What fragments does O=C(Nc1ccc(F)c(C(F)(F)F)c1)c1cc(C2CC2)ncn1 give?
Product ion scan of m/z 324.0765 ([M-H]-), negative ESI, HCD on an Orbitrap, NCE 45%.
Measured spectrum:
41.9980 106 CNO-
119.0608 191 C7H7N2-
178.0276 696 C7H4F4N-
184.0006 304 C8HF3NO-
204.0067 999 C8H2F4NO-
296.0799 73 C14H10F4N3-
324.0753 322 C15H10F4N3O-
